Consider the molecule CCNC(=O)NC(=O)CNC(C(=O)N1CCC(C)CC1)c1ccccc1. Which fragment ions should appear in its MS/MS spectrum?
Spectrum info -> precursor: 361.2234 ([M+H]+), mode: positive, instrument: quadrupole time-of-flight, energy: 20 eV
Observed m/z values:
| mz | Rel. Int. |
| ---: | ---: |
| 100.112 | 17 |
| 188.144 | 32 |
| 189.067 | 14 |
| 216.139 | 8 |
| 245.166 | 11 |
| 316.166 | 100 |
